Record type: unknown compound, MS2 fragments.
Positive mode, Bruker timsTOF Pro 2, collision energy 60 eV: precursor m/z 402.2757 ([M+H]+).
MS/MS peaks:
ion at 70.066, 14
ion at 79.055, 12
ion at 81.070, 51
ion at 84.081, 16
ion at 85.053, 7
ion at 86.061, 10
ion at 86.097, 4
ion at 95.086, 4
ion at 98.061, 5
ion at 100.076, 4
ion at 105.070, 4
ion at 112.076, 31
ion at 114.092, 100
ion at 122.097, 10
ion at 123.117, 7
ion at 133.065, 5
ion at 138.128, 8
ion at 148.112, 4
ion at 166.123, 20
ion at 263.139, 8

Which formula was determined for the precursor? C23H36N3O3+. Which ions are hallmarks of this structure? 70.066 = pyrrolinium (proline/pyrrolidine immonium). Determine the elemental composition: C23H35N3O3. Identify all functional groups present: tertiary amine, urea, benzene ring, morpholine, pyrrolidine. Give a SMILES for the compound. O=C(NCc1cccc(OCCN2CCOCC2)c1)N1CCCC12CCCCC2.
